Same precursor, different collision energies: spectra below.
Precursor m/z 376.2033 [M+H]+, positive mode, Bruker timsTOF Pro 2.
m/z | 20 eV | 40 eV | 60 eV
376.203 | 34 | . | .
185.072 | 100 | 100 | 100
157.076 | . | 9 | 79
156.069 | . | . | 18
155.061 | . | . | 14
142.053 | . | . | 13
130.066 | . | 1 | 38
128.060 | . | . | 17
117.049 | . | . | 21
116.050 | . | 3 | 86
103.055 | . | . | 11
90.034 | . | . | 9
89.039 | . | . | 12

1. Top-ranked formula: C23H25N3O2
2. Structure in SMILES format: Cc1ccn(-c2ccc(C(=O)N3CCC(COc4ccccc4)CC3)cc2)n1
